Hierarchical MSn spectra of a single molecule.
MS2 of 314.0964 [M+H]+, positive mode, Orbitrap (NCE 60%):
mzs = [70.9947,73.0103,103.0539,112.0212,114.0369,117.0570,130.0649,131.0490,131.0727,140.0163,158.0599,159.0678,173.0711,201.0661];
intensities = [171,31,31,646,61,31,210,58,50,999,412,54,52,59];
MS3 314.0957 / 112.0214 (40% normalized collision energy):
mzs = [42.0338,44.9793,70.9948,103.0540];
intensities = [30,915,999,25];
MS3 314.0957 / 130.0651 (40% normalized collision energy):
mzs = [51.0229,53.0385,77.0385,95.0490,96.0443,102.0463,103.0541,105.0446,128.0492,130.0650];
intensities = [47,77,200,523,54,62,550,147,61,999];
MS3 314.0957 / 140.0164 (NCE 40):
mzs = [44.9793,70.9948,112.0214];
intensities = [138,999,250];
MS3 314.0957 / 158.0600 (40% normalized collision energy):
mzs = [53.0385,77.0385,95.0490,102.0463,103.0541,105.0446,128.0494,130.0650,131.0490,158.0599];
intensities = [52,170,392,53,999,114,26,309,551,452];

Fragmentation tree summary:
C16H16N3O2S+, minus C11H10N2O2 gives C5H6NS+
C16H16N3O2S+, minus C7H8N2O2S gives C9H8N+
C16H16N3O2S+, minus C10H10N2O gives C6H6NOS+
C16H16N3O2S+, minus C6H8N2OS gives C10H8NO+
FORMULA	C16H15N3O2S
SMILES	Cc1nc(C)c(C(=O)NCc2ccc(-c3ccco3)nc2)s1
